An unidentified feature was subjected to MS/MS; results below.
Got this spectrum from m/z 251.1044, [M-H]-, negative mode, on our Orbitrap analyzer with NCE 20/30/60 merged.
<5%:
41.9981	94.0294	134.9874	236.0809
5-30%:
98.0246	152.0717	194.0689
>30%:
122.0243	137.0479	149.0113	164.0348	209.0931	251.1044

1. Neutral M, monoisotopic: 252.1110
2. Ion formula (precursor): C12H15N2O4-
3. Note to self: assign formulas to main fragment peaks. 209.0931 C10H13N2O3-; 164.0348 C8H6NO3-; 152.0717 C8H10NO2-; 137.0479 C7H7NO2-; 98.0246 C4H4NO2-
4. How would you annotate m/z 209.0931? C10H13N2O3-
5. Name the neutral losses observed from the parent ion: C2H2O (ketene) to 209.0931
6. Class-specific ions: 41.9981 = cyanate
7. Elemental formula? C12H16N2O4
8. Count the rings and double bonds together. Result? 6
9. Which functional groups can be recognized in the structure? amide; methoxy; benzene ring
10. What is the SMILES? COc1ccc(OC)c(NC(=O)CNC(C)=O)c1
